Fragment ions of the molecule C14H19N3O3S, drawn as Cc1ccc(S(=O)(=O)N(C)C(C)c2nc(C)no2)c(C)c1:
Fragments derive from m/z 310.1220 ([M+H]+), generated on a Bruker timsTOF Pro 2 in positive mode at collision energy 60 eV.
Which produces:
#MZ  norm. int. [%]
105.070  100
79.054  65
77.039  65
103.055  45
